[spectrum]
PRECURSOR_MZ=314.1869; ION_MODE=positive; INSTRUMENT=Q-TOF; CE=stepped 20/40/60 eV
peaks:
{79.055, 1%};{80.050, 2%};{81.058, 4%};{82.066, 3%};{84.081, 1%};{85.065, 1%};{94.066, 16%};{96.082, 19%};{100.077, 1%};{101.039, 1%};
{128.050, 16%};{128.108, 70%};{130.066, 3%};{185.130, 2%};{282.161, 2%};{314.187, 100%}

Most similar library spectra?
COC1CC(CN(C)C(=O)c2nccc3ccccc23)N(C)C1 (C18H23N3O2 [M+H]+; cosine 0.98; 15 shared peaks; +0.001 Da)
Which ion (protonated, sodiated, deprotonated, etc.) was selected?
[M+H-H2O]+
Predicted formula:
C18H25N3O3
Identify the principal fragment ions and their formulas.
128.108 C7H14NO+, 128.050 C9H6N+, 96.082 C6H10N+, 94.066 C6H8N+, 81.058 C5H7N+
If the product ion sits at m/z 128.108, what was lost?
C11H10N2O
Proposed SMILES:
CN1CCC(NC(=O)NC2CCCCC2Oc2ccccc2)C1=O
